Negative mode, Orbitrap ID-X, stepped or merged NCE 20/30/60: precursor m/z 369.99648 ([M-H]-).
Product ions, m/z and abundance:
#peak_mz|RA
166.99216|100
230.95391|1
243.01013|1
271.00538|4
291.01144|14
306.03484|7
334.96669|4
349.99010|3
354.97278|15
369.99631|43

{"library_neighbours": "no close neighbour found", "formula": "C13H7F6NO3S", "precursor_ion": "C13H6F6NO3S-", "fragments": "354.97278 C12H3F6NO3S-; 349.99010 C13H5F5NO3S-; 334.96669 C12H2F5NO3S-", "class": "Benzenoids > Benzene and substituted derivatives > Sulfanilides", "smiles": "COc1ccc(NS(=O)(=O)c2c(F)c(F)c(F)c(F)c2F)cc1F", "name": "Batabulin"}
